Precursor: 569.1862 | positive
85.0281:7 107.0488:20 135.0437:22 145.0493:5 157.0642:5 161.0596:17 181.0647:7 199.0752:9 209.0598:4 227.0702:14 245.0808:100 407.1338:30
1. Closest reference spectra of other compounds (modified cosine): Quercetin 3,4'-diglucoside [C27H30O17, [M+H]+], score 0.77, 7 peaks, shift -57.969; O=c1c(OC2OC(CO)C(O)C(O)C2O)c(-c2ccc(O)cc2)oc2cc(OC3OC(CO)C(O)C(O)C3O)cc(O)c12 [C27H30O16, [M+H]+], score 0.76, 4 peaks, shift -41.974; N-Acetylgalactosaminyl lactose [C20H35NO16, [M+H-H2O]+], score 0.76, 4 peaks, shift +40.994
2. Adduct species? [M+H]+
3. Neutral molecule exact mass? 568.1792
4. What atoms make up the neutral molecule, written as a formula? C26H32O14
5. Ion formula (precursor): C26H33O14+
6. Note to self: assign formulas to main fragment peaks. 407.1338 C20H23O9+; 245.0808 C14H13O4+; 135.0437 C8H7O2+
7. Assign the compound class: Stilbenes / Stilbene glycosides
8. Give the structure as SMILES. O1C(CO)C(O)C(O)C(O)C1Oc1ccc(C=Cc2cc(O)cc(OC3OC(CO)C(O)C(O)C3O)c2)c(O)c1
9. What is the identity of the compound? Mulberroside A
10. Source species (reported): Morus alba, Morus nigra, among others
11. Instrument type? Orbitrap ID-X
12. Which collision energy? NCE 15/20/60 merged
